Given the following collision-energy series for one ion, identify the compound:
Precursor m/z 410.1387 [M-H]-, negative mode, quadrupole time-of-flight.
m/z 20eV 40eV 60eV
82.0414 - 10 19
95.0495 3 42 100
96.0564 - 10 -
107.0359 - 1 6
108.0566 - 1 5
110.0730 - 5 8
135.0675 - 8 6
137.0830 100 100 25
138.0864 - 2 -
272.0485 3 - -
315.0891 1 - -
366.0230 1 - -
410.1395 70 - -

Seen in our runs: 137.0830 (C6H9N4-) tops the low-energy scan, 95.0495 (C6H7O-) tops the high-energy scan.
{"fragments": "137.0830 C6H9N4-; 95.0495 C6H7O-; 82.0414 C3H4N3-", "formula": "C21H22ClN5O2", "smiles": "COc1ccccc1C(NC(=O)N1CCn2nc(C)nc2C1)c1ccccc1Cl", "name": "N-[(2-chlorophenyl)(2-methoxyphenyl)methyl]-2-methyl-5H,6H,7H,8H-[1,2,4]triazolo[1,5-a]pyrazine-7-carboxamide"}
